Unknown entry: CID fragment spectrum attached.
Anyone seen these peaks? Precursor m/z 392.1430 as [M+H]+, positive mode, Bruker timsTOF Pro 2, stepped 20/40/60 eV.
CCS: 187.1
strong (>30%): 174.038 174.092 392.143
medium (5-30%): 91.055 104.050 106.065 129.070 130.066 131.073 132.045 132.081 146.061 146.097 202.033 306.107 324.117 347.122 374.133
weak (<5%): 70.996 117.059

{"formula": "C22H21N3O2S", "groups": "amide, benzene ring, thiazole", "smiles": "O=C(Cc1csc(-c2ccccc2)n1)NCc1cccc(NC(=O)C2CC2)c1", "name": "N-(3-{[2-(2-phenyl-1,3-thiazol-4-yl)acetamido]methyl}phenyl)cyclopropanecarboxamide"}
